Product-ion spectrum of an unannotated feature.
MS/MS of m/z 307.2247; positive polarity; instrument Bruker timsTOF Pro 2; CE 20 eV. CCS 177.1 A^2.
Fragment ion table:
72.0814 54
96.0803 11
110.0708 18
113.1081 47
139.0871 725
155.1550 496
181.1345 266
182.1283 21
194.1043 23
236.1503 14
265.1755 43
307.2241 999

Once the [M+H]+ adduct is accounted for, M = 307.2247 - 1.0073 = 306.2174 Da.
12 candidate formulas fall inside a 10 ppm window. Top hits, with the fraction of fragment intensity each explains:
C15H26N6O +2.0 ppm, 100%
C13H31N4O2P -3.4 ppm, 38%
C15H34N2S2 +3.5 ppm, 37%
C14H30N2O5 +6.4 ppm, 39%
Fragment-based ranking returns C15H26N6O; error = +2.0 ppm, RDBE = 6.
Product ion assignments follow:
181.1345 C10H17N2O+, loss of C5H10N4
155.1550 C9H19N2+, loss of C6H8N4O
139.0871 C7H11N2O+, loss of C8H16N4
113.1081 C6H13N2+, loss of C9H14N4O
72.0814 C4H10N+, loss of C11H17N5O
Putative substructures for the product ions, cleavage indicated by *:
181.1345 *C(=O)N1CC(N2CCCC2)CC1C
155.1550 *N1CC(N2CCCC2)CC1C
139.0871 *CNC(=O)N1CC(*)CC1C
72.0814 *N1CCCC1
It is N-[(2-ethyl-2H-1,2,3-triazol-4-yl)methyl]-5'-methyl-[1,3'-bipyrrolidine]-1'-carboxamide, C15H26N6O; SMILES string CCn1ncc(CNC(=O)N2CC(N3CCCC3)CC2C)n1.
